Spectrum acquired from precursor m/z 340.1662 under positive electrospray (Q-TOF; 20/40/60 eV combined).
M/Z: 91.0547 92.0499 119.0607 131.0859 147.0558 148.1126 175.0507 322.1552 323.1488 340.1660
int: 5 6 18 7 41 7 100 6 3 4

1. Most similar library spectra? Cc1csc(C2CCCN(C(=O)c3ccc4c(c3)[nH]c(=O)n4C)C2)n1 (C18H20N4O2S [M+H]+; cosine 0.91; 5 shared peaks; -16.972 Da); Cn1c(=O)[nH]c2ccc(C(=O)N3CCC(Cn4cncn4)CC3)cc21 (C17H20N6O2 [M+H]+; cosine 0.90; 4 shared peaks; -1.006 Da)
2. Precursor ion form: [M+H]+
3. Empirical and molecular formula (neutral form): C19H21N3O3
4. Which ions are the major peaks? 322.1552 C19H20N3O2+, 175.0507 C9H7N2O2+, 148.1126 C10H14N+, 147.0558 C8H7N2O+, 131.0859 C10H11+, 119.0607 C7H7N2+, 91.0547 C7H7+
5. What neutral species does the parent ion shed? H2O (water) to 322.1552
6. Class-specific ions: 91.0547 = benzyl/tropylium
7. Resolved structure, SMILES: CC(NC(=O)c1ccc2[nH]c(=O)n(C)c2c1)C(O)Cc1ccccc1
